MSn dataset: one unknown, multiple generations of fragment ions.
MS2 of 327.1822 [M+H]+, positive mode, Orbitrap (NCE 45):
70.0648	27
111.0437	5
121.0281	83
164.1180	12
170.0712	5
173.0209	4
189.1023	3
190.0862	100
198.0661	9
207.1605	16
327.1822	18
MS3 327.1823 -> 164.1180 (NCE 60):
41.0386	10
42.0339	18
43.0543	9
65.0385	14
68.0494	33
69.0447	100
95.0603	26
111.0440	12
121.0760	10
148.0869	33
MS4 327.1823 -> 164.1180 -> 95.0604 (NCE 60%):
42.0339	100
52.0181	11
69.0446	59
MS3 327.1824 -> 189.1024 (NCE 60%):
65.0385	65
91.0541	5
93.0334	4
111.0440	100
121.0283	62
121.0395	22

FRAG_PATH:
C18H23N4O2+ -(C9H9NO2)-> C9H14N3+ -(C4H7N)-> C5H7N2+
C18H23N4O2+ -(C7H10N2O)-> C11H13N2O+
Give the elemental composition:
C18H22N4O2
Annotation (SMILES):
c1ccc(C(=O)N2CCN(c3ccnc(C(C)C)n3)CC2)cc1O
